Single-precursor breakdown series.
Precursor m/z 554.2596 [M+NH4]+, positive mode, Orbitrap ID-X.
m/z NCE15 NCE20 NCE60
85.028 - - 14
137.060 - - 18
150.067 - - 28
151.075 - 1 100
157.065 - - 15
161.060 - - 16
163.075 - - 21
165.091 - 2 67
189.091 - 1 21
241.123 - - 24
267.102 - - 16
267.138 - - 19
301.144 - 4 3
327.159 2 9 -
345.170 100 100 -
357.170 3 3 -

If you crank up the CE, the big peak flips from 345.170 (C20H25O5+) to 151.075 (C9H11O2+).
FORMULA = C27H36O11
SMILES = COc1ccc(C2Oc3c(OC)cc(CCCO)cc3C2COC2OC(CO)C(O)C(O)C2O)cc1OC
